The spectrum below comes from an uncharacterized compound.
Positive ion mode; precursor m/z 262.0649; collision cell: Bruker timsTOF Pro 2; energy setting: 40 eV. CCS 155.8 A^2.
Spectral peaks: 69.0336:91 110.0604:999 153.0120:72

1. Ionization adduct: [M+H]+
2. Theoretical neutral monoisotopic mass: 261.0572
3. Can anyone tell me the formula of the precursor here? C12H12N3O2S+
4. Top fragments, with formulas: 153.0120 C6H5N2OS+, 110.0604 C6H8NO+
5. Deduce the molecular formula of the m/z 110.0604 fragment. C6H8NO+
6. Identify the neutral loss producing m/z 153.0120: C6H7NO
7. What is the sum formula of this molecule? C12H11N3O2S
8. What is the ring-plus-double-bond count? 9
9. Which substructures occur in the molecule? thiophene, pyrimidine
10. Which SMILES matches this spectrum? Cc1nc(Cn2cnc3ccsc3c2=O)oc1C
